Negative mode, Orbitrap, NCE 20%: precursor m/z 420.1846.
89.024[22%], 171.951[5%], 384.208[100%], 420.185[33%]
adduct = [M+Cl]-
candidate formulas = C22H28FN3O2 (-3.5 ppm), C13H30F2N7O2P (-3.8 ppm), C16H35NO7S (+4.6 ppm); 26 CHNOPSFCl formulas within 5 ppm
formula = C22H28FN3O2
neutral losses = ClH (hydrogen chloride) to 384.208
smiles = O=C(NC1CCCCCC1)C1CC(=O)N(CCc2c[nH]c3ccc(F)cc23)C1
